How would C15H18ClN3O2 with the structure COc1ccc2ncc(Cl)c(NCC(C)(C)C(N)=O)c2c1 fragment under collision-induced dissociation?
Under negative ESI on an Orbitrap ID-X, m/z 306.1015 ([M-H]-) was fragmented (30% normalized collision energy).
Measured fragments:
# Minor, 0-5%
41.9982 [CNO-], 84.0449 [C4H6NO-], 192.0088, 200.0819, 205.0170 [C10H6ClN2O-], 270.1234 [C15H16N3O2-]
# Intermediate, 5-30%
57.0340 [C3H5O-], 207.0322 [C10H8ClN2O-], 288.0904 [C15H15ClN3O-], 306.1007 [C15H17ClN3O2-]
# Dominant, 30-100%
86.0606 [C4H8NO-]
